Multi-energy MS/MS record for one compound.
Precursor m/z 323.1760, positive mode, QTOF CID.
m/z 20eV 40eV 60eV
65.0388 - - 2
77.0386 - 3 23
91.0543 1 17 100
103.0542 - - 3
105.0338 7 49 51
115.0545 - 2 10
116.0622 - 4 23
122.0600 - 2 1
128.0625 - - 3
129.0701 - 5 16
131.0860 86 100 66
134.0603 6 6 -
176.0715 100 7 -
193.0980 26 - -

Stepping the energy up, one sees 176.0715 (C10H10NO2+) lose its lead to 91.0543 (C7H7+).
Precursor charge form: [M+H]+. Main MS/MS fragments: 193.0980 C10H13N2O2+, 176.0715 C10H10NO2+, 131.0860 C10H11+, 129.0701 C10H9+, 116.0622 C9H8+, 105.0338 C7H5O+, 91.0543 C7H7+, 77.0386 C6H5+. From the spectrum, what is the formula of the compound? C20H22N2O2. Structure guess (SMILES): O=C(CCNC(=O)c1ccccc1)NC1CCCc2ccccc21.
